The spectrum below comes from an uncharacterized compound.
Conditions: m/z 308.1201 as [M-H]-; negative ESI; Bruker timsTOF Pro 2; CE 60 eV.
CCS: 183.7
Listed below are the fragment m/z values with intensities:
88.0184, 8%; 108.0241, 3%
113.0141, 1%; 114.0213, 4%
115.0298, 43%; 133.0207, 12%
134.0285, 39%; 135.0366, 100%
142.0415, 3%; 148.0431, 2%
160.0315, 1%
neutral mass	309.1277
formula	C18H16FN3O
rdbe	12
smiles	O=C(c1c(F)ccc2[nH]cnc12)N1CCC(c2ccccc2)C1
name	5-fluoro-4-(3-phenylpyrrolidine-1-carbonyl)-1H-1,3-benzodiazole
